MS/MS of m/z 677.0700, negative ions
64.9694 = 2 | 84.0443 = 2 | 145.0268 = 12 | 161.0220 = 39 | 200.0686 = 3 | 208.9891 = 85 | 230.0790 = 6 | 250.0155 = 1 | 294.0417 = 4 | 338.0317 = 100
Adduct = [2M-H]-
Formula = C12H12F3NO5S
Fragments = 294.0417 C11H11F3NO3S-
Smiles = O=C(O)C1COCCN1S(=O)(=O)c1ccc(C(F)(F)F)cc1
Instrument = Bruker timsTOF Pro 2
Collision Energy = 40 eV
Ccs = 239.5
